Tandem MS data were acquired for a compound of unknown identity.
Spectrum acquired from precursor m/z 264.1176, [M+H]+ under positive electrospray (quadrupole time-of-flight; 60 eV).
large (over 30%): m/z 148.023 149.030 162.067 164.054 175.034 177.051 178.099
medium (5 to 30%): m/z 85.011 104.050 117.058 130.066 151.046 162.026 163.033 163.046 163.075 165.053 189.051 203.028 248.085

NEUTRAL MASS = 263.1092
PRECURSOR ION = C13H18N3OS+
FRAGMENTS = 248.085 C12H14N3OS+, 203.028 C10H7N2OS+
FORMULA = C13H17N3OS
RDBE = 7
GROUPS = thiazole
SMILES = CCc1csc(-c2c(CC)c(CC)n[nH]c2=O)n1
